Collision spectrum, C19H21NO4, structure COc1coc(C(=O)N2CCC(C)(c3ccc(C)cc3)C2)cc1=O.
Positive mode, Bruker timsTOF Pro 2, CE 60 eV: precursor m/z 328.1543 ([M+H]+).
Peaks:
+++ (> 30 %):
105.071 [C8H9+]	129.071 [C10H9+]	127.040 [C6H7O3+]	91.055 [C7H7+]	112.016	131.086 [C10H11+]	115.055 [C9H7+]	117.071 [C9H9+]	144.091	82.005 [C4H2O2+]
++ (5–30 %):
142.078 [C11H10+]	158.098 [C11H12N+]	116.062 [C9H8+]	128.063 [C10H8+]	95.013 [C5H3O2+]	68.997	119.086 [C9H11+]	84.021 [C4H4O2+]	145.101 [C11H13+]
